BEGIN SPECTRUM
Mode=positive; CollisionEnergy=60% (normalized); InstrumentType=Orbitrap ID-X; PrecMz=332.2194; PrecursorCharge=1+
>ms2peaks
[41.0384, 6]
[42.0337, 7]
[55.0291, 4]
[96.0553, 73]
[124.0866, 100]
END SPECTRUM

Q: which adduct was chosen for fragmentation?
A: [M+H]+
Q: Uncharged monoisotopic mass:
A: 331.2121
Q: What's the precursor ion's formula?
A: C16H26N7O+
Q: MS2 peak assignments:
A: 124.0866 C6H10N3+, 96.0553 C4H6N3+, 42.0337 C2H4N+, 41.0384 C3H5+
Q: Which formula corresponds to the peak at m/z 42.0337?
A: C2H4N+
Q: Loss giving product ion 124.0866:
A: C10H16N4O
Q: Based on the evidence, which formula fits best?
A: C16H25N7O
Q: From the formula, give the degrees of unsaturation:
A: 8
Q: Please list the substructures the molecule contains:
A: secondary amine
Q: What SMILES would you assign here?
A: CCn1nc(C)c(CNCC2CCC(c3nc(C4CC4)n[nH]3)O2)n1
